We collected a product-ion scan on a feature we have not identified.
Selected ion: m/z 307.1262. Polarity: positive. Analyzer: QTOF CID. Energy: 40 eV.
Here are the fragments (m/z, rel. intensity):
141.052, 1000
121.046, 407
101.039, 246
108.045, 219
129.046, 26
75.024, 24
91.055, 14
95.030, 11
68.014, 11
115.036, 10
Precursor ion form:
[M+H]+
Formula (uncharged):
C16H16F2N2O2
Predicted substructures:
amide, benzene ring, aryl fluoride
Structure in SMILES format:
Cc1onc(C2CC2)c1C(=O)NC(C)c1ccc(F)cc1F
